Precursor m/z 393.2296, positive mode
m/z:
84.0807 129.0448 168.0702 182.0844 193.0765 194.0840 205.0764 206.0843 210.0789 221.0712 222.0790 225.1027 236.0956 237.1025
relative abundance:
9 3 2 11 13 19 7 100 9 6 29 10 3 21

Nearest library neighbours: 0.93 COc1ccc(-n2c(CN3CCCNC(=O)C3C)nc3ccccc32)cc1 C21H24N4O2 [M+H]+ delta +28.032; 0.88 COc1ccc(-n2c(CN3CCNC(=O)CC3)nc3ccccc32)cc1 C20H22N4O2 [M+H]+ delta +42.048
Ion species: [M+H]+
What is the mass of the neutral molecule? 392.2212
Determine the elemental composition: C23H28N4O2
Key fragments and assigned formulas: 237.1025 C15H13N2O+; 222.0790 C14H10N2O+; 206.0843 C14H10N2+; 194.0840 C13H10N2+; 193.0765 C13H9N2+
Groups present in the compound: amide, methoxy, secondary amine, benzene ring, imidazole
SMILES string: N(Cc1nc2ccccc2n1-c1ccc(OC)cc1)C1(C(=O)NCC)CCCC1
Which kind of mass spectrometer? Bruker timsTOF Pro 2
Which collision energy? 60 eV
CCS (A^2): 202.4
